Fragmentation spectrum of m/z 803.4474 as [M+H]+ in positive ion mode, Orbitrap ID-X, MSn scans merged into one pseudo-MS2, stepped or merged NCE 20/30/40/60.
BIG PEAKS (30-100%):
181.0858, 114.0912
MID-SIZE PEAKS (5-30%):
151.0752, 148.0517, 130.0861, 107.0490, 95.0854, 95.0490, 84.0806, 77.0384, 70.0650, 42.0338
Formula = C46H62N2O10
Groups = ester; amide; methoxy; tertiary amine; benzene ring; piperidine; morpholine
Smiles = COc1ccc(CCC(OC(=O)C2CCCCN2C(=O)C(c2cc(OC)c(OC)c(OC)c2)C2CCCCC2)c2cccc(OCCN3CCOCC3)c2)cc1OC
Name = SAFit2
